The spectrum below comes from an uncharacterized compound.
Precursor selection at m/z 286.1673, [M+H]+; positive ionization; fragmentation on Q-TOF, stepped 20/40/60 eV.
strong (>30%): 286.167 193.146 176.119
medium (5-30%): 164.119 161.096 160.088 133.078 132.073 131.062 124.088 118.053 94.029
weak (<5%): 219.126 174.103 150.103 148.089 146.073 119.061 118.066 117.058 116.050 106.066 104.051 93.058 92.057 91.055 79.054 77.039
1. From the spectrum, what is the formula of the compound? C15H19N5O
2. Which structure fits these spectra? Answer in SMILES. CN(C)c1ccc(C2CCCN2C(=O)c2cc[nH]c2)nn1
